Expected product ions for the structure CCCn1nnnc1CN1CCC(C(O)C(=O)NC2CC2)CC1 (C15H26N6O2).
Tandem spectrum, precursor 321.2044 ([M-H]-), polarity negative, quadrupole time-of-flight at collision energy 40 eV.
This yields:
81.046 41
83.062 999
95.051 71 C6H7O-
96.045 622 C5H6NO-
109.063 49
112.040 68 C5H6NO2-
122.060 63 C7H8NO-
124.077 32 C7H10NO-
177.104 35 C10H13N2O-
194.104 214 C8H12N5O-
209.130 42 C11H17N2O2-
303.196 32
CCS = 179.9
